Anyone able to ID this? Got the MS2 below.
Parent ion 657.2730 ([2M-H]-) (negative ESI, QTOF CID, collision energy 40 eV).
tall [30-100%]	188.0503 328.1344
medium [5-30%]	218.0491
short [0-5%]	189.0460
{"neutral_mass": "329.1409", "precursor_ion": "C28H45N6O8S2-", "fragments": "218.0491 C8H12NO4S-", "formula": "C14H23N3O4S", "rdbe": "5", "groups": "carboxylic acid; sulfonamide; imidazole", "name": "rac-(1R,2S)-2-[2-(propan-2-yl)-1H-imidazole-4-sulfonamido]cycloheptane-1-carboxylic acid", "smiles": "CC(C)c1nc(S(=O)(=O)NC2CCCCCC2C(=O)O)c[nH]1"}
